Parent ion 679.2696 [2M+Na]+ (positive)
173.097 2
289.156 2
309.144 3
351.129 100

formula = C16H19F3N2O2
smiles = COc1ccc2c(c1)C1(CC1)CN(C(=O)N(C)CC(F)(F)F)C2
instrument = Bruker timsTOF Pro 2
collision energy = 60 eV
ccs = 229.2
